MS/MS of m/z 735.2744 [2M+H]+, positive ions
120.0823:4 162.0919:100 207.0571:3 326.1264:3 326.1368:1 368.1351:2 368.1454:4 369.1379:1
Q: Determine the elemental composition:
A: C20H18FN3O3
Q: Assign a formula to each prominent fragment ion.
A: 162.0919 C10H12NO+
Q: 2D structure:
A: CC(=O)Nc1cccc(C(C)NC(=O)c2cc(-c3ccccc3F)on2)c1
Q: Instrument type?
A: Bruker timsTOF Pro 2
Q: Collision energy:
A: 40 eV
Q: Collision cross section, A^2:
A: 257.3
